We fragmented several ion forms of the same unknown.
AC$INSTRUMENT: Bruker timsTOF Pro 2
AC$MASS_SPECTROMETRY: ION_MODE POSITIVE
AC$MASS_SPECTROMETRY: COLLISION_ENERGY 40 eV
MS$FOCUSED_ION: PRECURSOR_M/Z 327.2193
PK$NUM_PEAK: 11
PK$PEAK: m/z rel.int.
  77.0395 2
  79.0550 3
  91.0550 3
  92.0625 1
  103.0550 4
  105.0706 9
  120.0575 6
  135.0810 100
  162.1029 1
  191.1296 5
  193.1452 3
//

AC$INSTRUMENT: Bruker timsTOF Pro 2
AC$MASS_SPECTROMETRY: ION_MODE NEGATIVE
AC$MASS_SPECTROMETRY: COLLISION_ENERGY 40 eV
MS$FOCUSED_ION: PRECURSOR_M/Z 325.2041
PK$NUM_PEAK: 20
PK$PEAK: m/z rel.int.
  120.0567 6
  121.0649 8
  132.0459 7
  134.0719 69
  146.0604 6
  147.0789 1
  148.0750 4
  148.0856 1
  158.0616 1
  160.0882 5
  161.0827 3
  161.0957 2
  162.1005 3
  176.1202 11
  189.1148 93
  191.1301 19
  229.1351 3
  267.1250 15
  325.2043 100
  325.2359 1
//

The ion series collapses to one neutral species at 326.2120 from 327.2193 as [M+H]+; 326.2114 from 325.2041 as [M-H]-.
Question: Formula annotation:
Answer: C19H26N4O
Question: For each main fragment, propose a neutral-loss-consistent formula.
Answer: from the [M+H]+ precursor, 191.1296 C10H15N4+; 135.0810 C9H11O+; 120.0575 C6H6N3+; 105.0706 C8H9+; 103.0550 C8H7+
Question: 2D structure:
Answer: COc1cc(CN2CCCC(c3n[nH]c(C4CC4)n3)C2)ccc1C
